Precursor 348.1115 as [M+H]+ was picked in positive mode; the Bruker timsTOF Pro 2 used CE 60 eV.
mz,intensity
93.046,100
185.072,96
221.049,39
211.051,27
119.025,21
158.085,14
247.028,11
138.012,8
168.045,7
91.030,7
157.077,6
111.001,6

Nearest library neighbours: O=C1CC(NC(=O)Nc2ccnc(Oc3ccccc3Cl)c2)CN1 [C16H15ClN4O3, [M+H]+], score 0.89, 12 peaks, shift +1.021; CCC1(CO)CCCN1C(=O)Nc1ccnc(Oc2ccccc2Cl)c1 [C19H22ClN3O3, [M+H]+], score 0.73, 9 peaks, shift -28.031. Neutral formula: C17H18ClN3O3. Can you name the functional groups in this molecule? alcohol; urea; benzene ring; pyridine; aryl chloride. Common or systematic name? 1-[2-(2-chlorophenoxy)pyridin-4-yl]-3-[(1r,3r)-3-(hydroxymethyl)cyclobutyl]urea. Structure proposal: c1cccc(Oc2cc(NC(=O)NC3CC(CO)C3)ccn2)c1Cl.
